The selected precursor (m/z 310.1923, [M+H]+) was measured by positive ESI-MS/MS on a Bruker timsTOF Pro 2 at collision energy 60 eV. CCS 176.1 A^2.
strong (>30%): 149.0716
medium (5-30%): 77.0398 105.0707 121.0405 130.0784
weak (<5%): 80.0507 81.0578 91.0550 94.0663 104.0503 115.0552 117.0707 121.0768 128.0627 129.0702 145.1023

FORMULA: C19H23N3O
SMILES: Cc1ccccc1C1CCCN1C(=O)c1[nH]nc2c1CCCC2
